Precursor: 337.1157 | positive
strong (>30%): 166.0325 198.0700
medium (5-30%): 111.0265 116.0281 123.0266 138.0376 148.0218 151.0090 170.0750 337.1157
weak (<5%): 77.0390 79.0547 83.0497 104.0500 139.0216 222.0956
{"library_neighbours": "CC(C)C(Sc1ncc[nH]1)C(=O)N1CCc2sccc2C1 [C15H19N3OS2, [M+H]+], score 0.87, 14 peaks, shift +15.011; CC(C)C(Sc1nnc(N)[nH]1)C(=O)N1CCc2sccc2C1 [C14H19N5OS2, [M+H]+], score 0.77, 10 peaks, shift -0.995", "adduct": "[M+H]+", "candidate_formulas": "C7H22ClFN8S2 (+0.8 ppm), C15H20N4OS2 (+1.7 ppm), C7H16F4N8OS (-5.9 ppm), C13H21ClF4O3 (-9.3 ppm); 79 CHNOPSFCl formulas within 10 ppm", "formula": "C15H20N4OS2", "precursor_ion": "C15H21N4OS2+", "fragments": "198.0700 C8H12N3OS+, 170.0750 C7H12N3S+, 166.0325 C8H8NOS+, 148.0218 C8H6NS+, 116.0281 C3H6N3S+", "smiles": "CC(C)C(Sc1nncn1C)C(=O)N1CCc2sccc2C1", "instrument": "Bruker timsTOF Pro 2", "collision_energy": "20/40/60 eV combined", "ccs": "177.9"}
